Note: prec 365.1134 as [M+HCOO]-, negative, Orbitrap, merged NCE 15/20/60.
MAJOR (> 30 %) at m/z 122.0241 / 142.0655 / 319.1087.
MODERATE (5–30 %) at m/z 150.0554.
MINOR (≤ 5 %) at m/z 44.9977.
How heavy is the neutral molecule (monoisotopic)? 320.1161. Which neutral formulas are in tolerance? C14H16F4N2O2 (+1.3 ppm), C19H16N2O3 (-2.8 ppm), C9H17ClF4N6 (+3.9 ppm); 30 CHNOPSFCl formulas within 5 ppm. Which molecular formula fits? C19H16N2O3. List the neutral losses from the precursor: CH2O2 (formic acid from the adduct) to 319.1087. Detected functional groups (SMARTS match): urea; benzene ring. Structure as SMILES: O=C(Nc1ccc2c(c1)OCCO2)Nc1cccc2ccccc12.
